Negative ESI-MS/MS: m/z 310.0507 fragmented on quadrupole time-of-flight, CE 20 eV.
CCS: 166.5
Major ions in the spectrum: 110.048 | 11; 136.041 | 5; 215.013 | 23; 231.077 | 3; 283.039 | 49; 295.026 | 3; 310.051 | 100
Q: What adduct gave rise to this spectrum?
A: [M-H]-
Q: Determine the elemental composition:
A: C12H13N3O5S
Q: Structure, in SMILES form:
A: Cc1noc(NS(=O)(=O)Cc2cccc([N+](=O)[O-])c2)c1C
